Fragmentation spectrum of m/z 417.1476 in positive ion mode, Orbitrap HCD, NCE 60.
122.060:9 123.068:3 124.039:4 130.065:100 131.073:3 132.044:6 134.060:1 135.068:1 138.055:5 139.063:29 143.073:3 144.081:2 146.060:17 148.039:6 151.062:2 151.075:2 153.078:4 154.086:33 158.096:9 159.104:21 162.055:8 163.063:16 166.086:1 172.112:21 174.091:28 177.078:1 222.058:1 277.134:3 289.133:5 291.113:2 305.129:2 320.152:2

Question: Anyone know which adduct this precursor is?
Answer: [M+H]+
Question: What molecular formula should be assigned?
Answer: C21H24N2O5S
Question: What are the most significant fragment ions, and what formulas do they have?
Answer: 154.086 C8H12NO2+; 139.063 C7H9NO2+; 130.065 C9H8N+
Question: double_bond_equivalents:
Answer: 11
Question: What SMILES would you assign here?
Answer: CCCn1cc(S(=O)(=O)CC(=O)Nc2ccc(OC)cc2OC)c2ccccc21
